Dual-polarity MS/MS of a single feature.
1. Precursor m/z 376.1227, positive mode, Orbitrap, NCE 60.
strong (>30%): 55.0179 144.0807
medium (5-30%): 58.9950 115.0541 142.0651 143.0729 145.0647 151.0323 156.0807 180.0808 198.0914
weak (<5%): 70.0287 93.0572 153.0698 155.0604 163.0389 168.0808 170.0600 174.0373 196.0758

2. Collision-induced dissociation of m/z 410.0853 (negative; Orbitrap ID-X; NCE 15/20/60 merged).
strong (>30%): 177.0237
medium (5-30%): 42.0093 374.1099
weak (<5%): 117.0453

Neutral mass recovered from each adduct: 375.1154 from 376.1227 as [M+H]+; 375.1159 from 410.0853 as [M+Cl]-.
1. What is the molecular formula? C20H17N5OS
2. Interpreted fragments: from the [M+H]+ precursor, 198.0914 C13H12NO+; 156.0807 C11H10N+; 144.0807 C10H10N+; 142.0651 C10H8N+; 55.0179 C3H3O+
3. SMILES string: O=C(CCSc1nnnn1-c1ccccc1)Nc1cccc2ccccc12
